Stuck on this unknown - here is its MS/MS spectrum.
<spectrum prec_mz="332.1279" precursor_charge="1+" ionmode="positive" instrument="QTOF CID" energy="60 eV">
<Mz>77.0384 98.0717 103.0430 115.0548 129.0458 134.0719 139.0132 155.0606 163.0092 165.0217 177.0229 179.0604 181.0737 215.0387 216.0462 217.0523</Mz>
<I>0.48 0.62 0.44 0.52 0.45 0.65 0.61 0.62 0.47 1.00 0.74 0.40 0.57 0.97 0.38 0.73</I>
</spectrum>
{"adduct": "[M+H]+", "fragments": "215.0387 C12H8ClN2+, 177.0229 C9H6ClN2+, 165.0217 C8H6ClN2+", "formula": "C16H18ClN5O", "rdbe": "10", "groups": "alcohol, aniline nitrogen, nitrile, benzene ring, piperidine, aryl chloride", "smiles": "Cn1cnnc1CC1(O)CCCN(c2ccc(C#N)c(Cl)c2)C1", "name": "2-chloro-4-{3-hydroxy-3-[(4-methyl-4H-1,2,4-triazol-3-yl)methyl]piperidin-1-yl}benzonitrile"}
